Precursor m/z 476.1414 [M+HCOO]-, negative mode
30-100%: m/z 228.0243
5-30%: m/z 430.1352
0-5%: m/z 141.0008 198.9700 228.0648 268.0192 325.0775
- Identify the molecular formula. C20H19F6N3O
- Major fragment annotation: 430.1352 C20H18F6N3O-; 228.0243 C8H4F6N-
- Please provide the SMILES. O=C(CN1CCN(c2ccccc2)CC1)Nc1cc(C(F)(F)F)cc(C(F)(F)F)c1
- Which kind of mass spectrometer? Orbitrap ID-X
- Collision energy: NCE 60
